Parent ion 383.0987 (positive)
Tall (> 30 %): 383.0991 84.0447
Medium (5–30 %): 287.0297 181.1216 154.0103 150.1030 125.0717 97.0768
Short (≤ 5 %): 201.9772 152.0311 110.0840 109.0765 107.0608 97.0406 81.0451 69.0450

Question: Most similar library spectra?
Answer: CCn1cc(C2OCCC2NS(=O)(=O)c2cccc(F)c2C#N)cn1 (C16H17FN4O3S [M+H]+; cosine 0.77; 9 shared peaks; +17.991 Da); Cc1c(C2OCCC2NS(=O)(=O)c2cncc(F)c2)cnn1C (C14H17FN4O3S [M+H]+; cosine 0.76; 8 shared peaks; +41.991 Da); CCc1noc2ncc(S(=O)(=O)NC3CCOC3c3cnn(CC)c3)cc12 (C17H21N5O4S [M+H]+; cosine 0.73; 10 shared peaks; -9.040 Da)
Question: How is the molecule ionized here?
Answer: [M+H]+
Question: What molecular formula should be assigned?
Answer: C16H16F2N4O3S
Question: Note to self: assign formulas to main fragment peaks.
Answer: 287.0297 C11H9F2N2O3S+, 201.9772 C7H2F2NO2S+, 150.1030 C8H12N3+, 97.0768 C5H9N2+, 84.0447 C4H6NO+
Question: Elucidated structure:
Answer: CCn1cc(C2OCCC2NS(=O)(=O)c2c(F)cc(C#N)cc2F)cn1
Question: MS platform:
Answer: Bruker timsTOF Pro 2
Question: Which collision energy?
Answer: 20/40/60 eV combined
Question: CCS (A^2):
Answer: 187.9
